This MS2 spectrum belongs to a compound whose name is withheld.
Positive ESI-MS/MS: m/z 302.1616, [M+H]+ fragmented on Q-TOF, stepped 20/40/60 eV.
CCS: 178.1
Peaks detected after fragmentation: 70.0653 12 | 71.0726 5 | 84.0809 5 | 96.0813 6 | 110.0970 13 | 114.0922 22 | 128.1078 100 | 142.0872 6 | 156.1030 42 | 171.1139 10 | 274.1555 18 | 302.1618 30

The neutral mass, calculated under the [M+H]+ assumption, is 302.1616 - 1.0073 = 301.1543 Da.
Got 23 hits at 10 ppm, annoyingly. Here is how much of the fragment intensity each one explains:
C15H19N5O2 +1.5 ppm, 100%
C12H20FN5O3 -2.3 ppm, 100%
C13H24N3O3P -4.0 ppm, 100%
C14H24ClN3O2 -4.6 ppm, 100%
C10H19F4N5O +5.8 ppm, 100%
Candidate C15H19N5O2 preferred (+1.5 ppm, RDBE 9); candidates such as C12H20FN5O3 achieve the same coverage only with more heteroatom kinds.
Candidate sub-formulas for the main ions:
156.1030 C8H14NO2+, loss of C7H6N4
142.0872 C7H12NO2+, loss of C8H8N4
128.1078 C7H14NO+, loss of C8H6N4O
114.0922 C6H12NO+, loss of C9H8N4O
110.0970 C7H12N+, loss of C8H8N4O2
96.0813 C6H10N+, loss of C9H10N4O2
84.0809 C5H10N+, loss of C10H10N4O2
71.0726 C4H9N+, loss of C11H11N4O2
70.0653 C4H8N+, loss of C11H12N4O2
Each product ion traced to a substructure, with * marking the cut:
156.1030 *CC(=O)N1CC(C)OC(C)C1
142.0872 *C(=O)N1CC(C)OC(C)C1
114.0922 *N1CC(C)OC(C)C1
The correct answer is 1-(2,6-dimethylmorpholin-4-yl)-2-(5-phenyl-2H-1,2,3,4-tetrazol-2-yl)ethan-1-one, C15H19N5O2, SMILES C(=O)(Cn1nnc(-c2ccccc2)n1)N1CC(C)OC(C)C1.
